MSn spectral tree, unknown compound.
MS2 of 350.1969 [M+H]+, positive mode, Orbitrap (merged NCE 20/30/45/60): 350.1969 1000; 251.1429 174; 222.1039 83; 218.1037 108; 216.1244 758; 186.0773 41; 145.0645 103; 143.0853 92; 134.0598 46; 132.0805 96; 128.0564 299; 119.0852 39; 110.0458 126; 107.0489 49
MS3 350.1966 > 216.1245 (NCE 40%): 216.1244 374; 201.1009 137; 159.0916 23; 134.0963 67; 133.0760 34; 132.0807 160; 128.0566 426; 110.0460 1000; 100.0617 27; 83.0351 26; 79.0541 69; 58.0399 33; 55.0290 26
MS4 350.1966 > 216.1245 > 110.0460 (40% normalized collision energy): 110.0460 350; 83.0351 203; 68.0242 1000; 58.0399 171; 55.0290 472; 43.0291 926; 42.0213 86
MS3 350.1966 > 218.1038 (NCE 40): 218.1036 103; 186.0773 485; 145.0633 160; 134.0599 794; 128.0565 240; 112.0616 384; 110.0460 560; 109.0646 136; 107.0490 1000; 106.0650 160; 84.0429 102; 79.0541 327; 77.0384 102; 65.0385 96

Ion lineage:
C20H24N5O+ -(C9H10O)-> C11H14N5+ -(C8H10)-> C3H4N5+
C20H24N5O+ -(C10H12)-> C10H12N5O+
Give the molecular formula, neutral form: C20H23N5O. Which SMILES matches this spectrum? CCc1ccc(C2CC(c3ccccc3OC)n3nc(N)nc3N2)cc1.
